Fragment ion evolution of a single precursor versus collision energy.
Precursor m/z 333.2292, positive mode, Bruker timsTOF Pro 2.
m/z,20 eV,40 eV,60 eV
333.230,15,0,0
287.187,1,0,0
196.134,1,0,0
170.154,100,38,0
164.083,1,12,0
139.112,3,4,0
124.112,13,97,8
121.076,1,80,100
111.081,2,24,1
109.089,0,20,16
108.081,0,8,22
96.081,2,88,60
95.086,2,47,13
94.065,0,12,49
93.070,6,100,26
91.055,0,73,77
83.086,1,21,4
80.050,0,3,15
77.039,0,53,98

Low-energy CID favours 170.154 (C10H20NO+), whereas high-energy CID favours 121.076 (C7H9N2+).
- Ionized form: [M+H]+
- Formula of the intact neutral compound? C18H28N4O2
- Assigned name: 3-{3-ethoxyspiro[3.3]heptan-1-yl}-3-methyl-1-(4,5,6,7-tetrahydro-1H-indazol-6-yl)urea
- Give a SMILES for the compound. CCOC1CC(N(C)C(=O)NC2CCc3cn[nH]c3C2)C12CCC2
